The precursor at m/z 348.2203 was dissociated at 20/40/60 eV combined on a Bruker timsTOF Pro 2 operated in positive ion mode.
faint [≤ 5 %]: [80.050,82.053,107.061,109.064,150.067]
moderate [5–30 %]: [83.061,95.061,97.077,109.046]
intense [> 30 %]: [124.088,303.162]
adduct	[M+H]+
neutral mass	347.2121
precursor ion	C18H27FN5O+
fragments	303.162 C16H20FN4O+, 109.046 C7H6F+, 97.077 C5H9N2+, 83.061 C4H7N2+, 82.053 C4H6N2+, 80.050 C5H6N+
neutral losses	C2H7N (dimethylamine or ethylamine) to 303.162
diagnostic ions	109.046 = fluorobenzyl
formula	C18H26FN5O
rdbe	8
groups	tertiary amine, urea, benzene ring, pyrazole, aryl fluoride
smiles	CN(C)C(CNC(=O)NCCCc1cccc(F)c1)c1cnn(C)c1
